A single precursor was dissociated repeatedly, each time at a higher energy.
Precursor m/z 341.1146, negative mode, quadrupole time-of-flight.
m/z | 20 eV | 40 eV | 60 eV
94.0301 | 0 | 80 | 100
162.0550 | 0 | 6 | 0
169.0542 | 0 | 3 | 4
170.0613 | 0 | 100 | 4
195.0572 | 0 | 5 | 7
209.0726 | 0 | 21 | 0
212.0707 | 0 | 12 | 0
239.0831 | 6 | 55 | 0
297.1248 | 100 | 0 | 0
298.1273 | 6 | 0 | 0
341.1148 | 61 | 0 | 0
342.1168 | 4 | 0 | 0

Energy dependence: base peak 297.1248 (C17H17N2O3-) at low CE -> 94.0301 (C5H4NO-) at high CE.
{"adduct": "[M-H]-", "formula": "C18H18N2O5", "smiles": "O=C(O)CC1COCCN1C(=O)c1ccc(Oc2cccnc2)cc1"}
